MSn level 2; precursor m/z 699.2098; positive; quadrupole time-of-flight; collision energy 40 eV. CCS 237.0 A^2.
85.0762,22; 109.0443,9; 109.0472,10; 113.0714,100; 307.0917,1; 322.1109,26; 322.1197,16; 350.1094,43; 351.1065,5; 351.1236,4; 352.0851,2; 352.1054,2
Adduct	[2M+H]+
Formula	C15H16FN5O2S
Smiles	O=C1CN(Cc2nnc(C(=O)NCc3ccc(F)cc3)s2)CCN1
Name	N-[(4-fluorophenyl)methyl]-5-[(3-oxopiperazin-1-yl)methyl]-1,3,4-thiadiazole-2-carboxamide
